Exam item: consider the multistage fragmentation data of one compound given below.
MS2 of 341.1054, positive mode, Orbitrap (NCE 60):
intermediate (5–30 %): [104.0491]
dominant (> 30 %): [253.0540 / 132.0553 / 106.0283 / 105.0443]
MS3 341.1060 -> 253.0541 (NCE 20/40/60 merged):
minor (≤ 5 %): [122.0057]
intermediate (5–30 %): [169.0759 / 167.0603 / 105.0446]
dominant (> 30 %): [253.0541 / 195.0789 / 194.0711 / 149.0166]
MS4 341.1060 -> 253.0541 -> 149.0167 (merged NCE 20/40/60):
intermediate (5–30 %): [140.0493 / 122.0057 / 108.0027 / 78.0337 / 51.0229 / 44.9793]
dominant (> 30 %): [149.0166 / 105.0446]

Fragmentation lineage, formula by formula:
C17H17N4O2S+ -(C4H8O2)-> C13H9N4S+
Which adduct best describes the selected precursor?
[M+H]+
Elemental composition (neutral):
C17H16N4O2S
Enter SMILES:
CCOC(=O)CSc1nnc(-c2cccnc2)n1-c1ccccc1
